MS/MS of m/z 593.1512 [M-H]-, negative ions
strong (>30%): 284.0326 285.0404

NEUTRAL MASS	594.1585
FORMULA	C27H30O15
PRECURSOR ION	C27H29O15-
FRAGMENTS	285.0404 C15H9O6-; 284.0326 C15H8O6-
CLASS	Flavonoids / Flavonoid glycosides
SMILES	O1C(CO)C(O)C(O)C(OC2OC(C)C(O)C(O)C2O)C1Oc1cc(O)c2c(=O)cc(-c3ccc(O)c(O)c3)oc2c1
NAME	Lonicerin
INSTRUMENT	Orbitrap ID-X
COLLISION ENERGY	NCE 60
